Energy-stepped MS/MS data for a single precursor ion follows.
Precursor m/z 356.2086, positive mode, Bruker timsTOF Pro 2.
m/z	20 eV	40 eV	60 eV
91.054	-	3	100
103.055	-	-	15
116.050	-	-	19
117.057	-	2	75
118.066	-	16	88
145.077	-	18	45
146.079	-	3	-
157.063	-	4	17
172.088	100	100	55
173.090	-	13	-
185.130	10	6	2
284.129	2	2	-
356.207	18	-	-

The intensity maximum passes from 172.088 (C10H10N3+) at low energy to 91.054 (C7H7+) at high energy.
By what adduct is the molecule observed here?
[M+H]+
Fragment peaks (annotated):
172.088 C10H10N3+; 145.077 C9H9N2+; 118.066 C8H8N+; 117.057 C8H7N+; 116.050 C8H6N+; 103.055 C8H7+; 91.054 C7H7+
Which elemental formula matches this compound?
C19H25N5O2
What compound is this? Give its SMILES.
CC(NCC(O)CC1(C#N)CCOCC1)c1ccc(-n2cncn2)cc1
